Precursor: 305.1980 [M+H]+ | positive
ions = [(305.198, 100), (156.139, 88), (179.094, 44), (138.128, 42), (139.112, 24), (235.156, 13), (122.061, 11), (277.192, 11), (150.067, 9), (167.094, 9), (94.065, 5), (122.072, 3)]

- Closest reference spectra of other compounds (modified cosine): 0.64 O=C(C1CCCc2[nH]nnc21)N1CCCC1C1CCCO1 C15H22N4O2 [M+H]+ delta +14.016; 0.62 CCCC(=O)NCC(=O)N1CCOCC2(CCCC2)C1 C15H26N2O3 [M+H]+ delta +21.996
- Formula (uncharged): C16H24N4O2
- Assign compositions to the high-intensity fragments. 235.156 C12H19N4O+; 179.094 C8H11N4O+; 156.139 C9H18NO+; 139.112 C9H15O+; 138.128 C9H16N+
- Precursor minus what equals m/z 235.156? C4H6O
- Can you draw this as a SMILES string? CC1(C)CN(C(=O)C2CCCc3[nH]nnc32)C1C1CCCO1
- MS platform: Bruker timsTOF Pro 2
- Collision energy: 20 eV
- CCS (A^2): 171.9
